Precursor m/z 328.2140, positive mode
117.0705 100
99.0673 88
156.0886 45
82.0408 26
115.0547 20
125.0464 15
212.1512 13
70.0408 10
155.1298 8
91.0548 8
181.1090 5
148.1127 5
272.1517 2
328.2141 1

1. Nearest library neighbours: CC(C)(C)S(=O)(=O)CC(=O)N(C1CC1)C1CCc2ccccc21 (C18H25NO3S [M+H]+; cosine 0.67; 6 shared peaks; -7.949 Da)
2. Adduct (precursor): [M+H]+
3. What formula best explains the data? C18H25N5O
4. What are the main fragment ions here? 212.1512 C9H18N5O+; 156.0886 C5H10N5O+; 125.0464 C4H5N4O+; 117.0705 C9H9+; 115.0547 C9H7+; 99.0673 C3H7N4+; 82.0408 C3H4N3+; 70.0408 C2H4N3+
5. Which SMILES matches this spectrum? CN(C(=O)NCc1ncnn1C(C)(C)C)C1CCc2ccccc21
6. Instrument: Bruker timsTOF Pro 2
7. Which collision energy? 20/40/60 eV combined
8. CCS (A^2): 179.2
